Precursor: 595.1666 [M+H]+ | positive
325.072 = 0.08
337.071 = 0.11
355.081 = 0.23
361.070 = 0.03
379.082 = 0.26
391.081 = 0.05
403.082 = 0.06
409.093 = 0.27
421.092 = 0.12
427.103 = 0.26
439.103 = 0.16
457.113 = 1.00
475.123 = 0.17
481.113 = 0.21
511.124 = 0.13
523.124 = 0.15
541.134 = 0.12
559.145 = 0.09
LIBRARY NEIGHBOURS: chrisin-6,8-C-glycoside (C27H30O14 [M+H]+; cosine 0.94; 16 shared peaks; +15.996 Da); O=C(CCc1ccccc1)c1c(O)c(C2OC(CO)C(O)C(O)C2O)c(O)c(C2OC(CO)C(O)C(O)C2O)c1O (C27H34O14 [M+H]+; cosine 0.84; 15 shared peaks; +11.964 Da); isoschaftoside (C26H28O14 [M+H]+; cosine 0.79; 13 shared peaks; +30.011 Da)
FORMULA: C27H30O15
PRECURSOR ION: C27H31O15+
NP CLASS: Shikimates and Phenylpropanoids > Isoflavonoids
SMILES: O=c1c(-c2ccc(O)cc2)coc2c(C3OC(CO)C(O)C(O)C3O)c(O)c(C3OC(CO)C(O)C(O)C3O)c(O)c12
NAME: Paniculatin
REPORTED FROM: Murraya paniculata, Dalbergia nitidula, Dalbergia monetaria
INSTRUMENT: Orbitrap ID-X
COLLISION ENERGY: 20% (normalized)
